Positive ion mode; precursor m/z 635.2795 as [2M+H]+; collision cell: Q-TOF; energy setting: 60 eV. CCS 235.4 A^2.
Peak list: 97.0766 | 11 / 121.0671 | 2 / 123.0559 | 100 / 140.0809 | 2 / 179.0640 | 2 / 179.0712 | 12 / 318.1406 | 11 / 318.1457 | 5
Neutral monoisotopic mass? 317.1376. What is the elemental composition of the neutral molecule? C16H19N3O4. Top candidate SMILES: Cc1c(C(=O)NCCc2ccc(OCC(=O)O)cc2)cnn1C. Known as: 2-(4-{2-[(1,5-dimethyl-1H-pyrazol-4-yl)formamido]ethyl}phenoxy)acetic acid.
